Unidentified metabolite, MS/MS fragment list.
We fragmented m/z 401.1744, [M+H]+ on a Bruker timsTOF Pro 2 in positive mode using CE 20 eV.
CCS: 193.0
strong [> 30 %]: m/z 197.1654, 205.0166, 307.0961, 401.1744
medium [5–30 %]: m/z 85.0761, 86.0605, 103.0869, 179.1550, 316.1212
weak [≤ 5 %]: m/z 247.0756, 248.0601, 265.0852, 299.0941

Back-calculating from [M+H]+, 401.1744 - 1.0073 yields a neutral mass of 400.1671 Da.
Taking C21H25ClN4O2 from the 118 candidates at 10 ppm (+1.3 ppm error, RDBE 11).
So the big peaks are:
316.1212 C17H19ClN3O+, loss of C4H7NO
307.0961 C14H16ClN4O2+, loss of C7H10
205.0166 C10H6ClN2O+, loss of C11H20N2O
197.1654 C11H21N2O+, loss of C10H5ClN2O
179.1550 C11H19N2+, loss of C10H7ClN2O2
86.0605 C4H8NO+, loss of C17H18ClN3O
85.0761 C4H9N2+, loss of C17H17ClN2O2
Fragment-to-structure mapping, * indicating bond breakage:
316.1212 *N(CC1(*)CCCCC1)C(=O)c1c[nH]nc1-c1cccc(Cl)c1
307.0961 *N(CCN(*)C(=O)c1c[nH]nc1-c1cccc(Cl)c1)C(C)=O
205.0166 *C(=O)c1c[nH]nc1-c1cccc(Cl)c1
197.1654 *N1CCN(C(C)=O)C2(CCCCC2)C1
Identified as 1-{4-[3-(3-chlorophenyl)-1H-pyrazole-4-carbonyl]-1,4-diazaspiro[5.5]undecan-1-yl}ethan-1-one (C21H25ClN4O2); SMILES: c1c(Cl)cccc1-c1n[nH]cc1C(=O)N1CCN(C(C)=O)C2(CCCCC2)C1
Isomeric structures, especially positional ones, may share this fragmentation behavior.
